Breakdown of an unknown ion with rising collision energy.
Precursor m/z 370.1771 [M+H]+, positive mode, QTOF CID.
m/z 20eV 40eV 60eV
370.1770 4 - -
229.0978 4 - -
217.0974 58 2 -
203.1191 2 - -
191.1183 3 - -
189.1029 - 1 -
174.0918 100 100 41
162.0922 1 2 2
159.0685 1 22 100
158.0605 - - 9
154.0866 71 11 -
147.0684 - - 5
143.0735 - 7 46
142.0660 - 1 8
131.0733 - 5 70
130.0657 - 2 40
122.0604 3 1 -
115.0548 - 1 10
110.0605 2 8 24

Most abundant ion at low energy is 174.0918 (C11H12NO+); at high energy it is 159.0685 (C10H9NO+).
- Which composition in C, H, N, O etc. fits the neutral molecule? C20H23N3O4
- Identify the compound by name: 3-[2-(5-methoxy-1H-indol-3-yl)ethyl]-1-[4-(methoxymethoxy)phenyl]urea
- Structural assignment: COCOc1ccc(NC(=O)NCCc2c[nH]c3ccc(OC)cc23)cc1
